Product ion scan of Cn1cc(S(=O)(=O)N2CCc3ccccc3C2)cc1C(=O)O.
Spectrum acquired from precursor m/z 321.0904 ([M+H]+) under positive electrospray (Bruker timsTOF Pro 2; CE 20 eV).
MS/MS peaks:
m/z	RelativeIntensity	Ion
132.081	311	C9H10N+
140.035	75
188.002	999	C6H6NO4S+
292.065	32	C14H14NO4S+
321.091	376	C15H17N2O4S+
